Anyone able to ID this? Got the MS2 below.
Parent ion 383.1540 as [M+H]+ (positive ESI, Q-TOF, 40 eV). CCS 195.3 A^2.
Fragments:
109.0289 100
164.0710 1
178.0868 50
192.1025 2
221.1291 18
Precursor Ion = C20H23N4O2S+
Fragments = 221.1291 C12H17N2O2+; 178.0868 C10H12NO2+; 109.0289 C6H5O2+
Formula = C20H22N4O2S
Rdbe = 12
Groups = amide, tertiary amine, benzene ring, piperidine, furan
Smiles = Cc1occc1C(=O)NC1CCN(Cc2nnc(-c3ccccc3)s2)CC1
